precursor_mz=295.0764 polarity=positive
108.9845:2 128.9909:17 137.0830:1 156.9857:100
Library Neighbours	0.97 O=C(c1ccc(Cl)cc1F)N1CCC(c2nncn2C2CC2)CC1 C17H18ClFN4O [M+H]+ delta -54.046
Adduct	[M+H]+
Formula	C13H12ClFN4O
Fragments	156.9857 C7H3ClFO+, 128.9909 C6H3ClF+
Smiles	O=C(c1cc(Cl)ccc1F)N1CCC(c2nnc[nH]2)C1
Instrument	Bruker timsTOF Pro 2
Collision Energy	40 eV
Ccs	164.7
